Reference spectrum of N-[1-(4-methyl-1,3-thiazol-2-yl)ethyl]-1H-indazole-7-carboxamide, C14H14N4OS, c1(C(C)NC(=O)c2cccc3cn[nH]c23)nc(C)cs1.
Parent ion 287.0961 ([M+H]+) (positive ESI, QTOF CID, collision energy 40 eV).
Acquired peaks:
Strong [>30%]	126.038 [C6H8NS+]; 145.040 [C8H5N2O+]
Medium [5-30%]	90.034; 117.045 [C7H5N2+]
Weak [<5%]	73.012
